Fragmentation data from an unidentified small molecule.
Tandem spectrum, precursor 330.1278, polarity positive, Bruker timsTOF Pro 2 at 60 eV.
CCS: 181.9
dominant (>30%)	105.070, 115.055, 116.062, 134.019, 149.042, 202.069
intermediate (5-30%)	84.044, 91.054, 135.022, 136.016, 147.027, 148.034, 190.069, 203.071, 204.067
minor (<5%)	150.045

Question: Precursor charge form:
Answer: [M+H]+
Question: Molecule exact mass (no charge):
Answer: 329.1198
Question: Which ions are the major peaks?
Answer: 202.069 C12H12NS+; 190.069 C11H12NS+; 84.044 C4H6NO+
Question: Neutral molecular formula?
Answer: C17H19N3O2S
Question: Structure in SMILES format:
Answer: Cc1sc(CCNC(=O)C2CCC(=O)N2)nc1-c1ccccc1
Question: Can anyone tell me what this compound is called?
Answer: (2R)-N-[2-(5-methyl-4-phenyl-1,3-thiazol-2-yl)ethyl]-5-oxopyrrolidine-2-carboxamide
